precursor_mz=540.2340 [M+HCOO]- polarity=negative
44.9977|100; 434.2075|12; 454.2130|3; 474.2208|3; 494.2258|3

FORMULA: C25H32F3N3O4
NEUTRAL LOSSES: CH2O2 (formic acid from the adduct) to 494.2258
CLASS: Organoheterocyclic compounds > Indoles and derivatives > Indolecarboxylic acids and derivatives
SMILES: OCCCN1CCc2cc(CC(C)NCCOc3ccccc3OCC(F)(F)F)cc(C(N)=O)c21
NAME: Silodosin
INSTRUMENT: Orbitrap ID-X
COLLISION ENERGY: 20% (normalized)
